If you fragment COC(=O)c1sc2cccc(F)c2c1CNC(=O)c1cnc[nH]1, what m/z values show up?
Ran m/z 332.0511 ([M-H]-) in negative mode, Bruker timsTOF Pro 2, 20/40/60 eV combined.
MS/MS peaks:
206.009:100 256.035:56 178.012:29 300.025:26 332.051:20 150.999:6 150.996:5 151.004:5 280.016:5 224.026:4 151.007:4 175.998:3
